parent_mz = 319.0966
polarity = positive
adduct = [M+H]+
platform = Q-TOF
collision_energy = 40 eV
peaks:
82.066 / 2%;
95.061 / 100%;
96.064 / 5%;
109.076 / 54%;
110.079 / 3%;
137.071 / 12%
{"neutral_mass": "318.0884", "precursor_ion": "C15H16ClN4O2+", "fragments": "109.076 C6H9N2+; 95.061 C5H7N2+", "formula": "C15H15ClN4O2", "rdbe": "10", "groups": "methoxy, benzene ring, pyrazole, aryl chloride", "smiles": "COc1c(Cl)cccc1-c1noc(CCc2ccn(C)n2)n1", "name": "3-(3-chloro-2-methoxyphenyl)-5-[2-(1-methyl-1H-pyrazol-3-yl)ethyl]-1,2,4-oxadiazole"}
